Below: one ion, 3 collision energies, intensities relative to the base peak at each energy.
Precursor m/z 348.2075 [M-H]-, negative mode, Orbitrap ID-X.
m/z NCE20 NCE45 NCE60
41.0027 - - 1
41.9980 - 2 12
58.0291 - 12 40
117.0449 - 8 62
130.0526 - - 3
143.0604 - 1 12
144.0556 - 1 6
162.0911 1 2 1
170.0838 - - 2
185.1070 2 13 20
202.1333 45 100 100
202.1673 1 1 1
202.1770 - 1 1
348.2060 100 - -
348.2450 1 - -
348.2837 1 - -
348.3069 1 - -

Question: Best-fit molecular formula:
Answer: C22H27N3O
Question: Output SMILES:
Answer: c1cccc(CCCC(=O)NC(CC(C)C)c2nc3ccccc3[nH]2)c1
